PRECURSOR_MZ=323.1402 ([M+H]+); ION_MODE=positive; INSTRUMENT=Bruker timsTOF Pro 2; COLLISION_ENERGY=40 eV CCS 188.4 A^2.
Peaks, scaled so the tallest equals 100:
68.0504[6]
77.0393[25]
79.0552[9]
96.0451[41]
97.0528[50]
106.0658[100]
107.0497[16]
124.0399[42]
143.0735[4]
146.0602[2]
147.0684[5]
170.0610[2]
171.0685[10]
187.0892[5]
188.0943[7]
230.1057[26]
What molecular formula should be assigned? C19H18N2O3. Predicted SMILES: n1c(C)oc(C(=O)Nc2ccc(COc3ccccc3)cc2)c1C. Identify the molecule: 2,4-dimethyl-N-[4-(phenoxymethyl)phenyl]-1,3-oxazole-5-carboxamide.
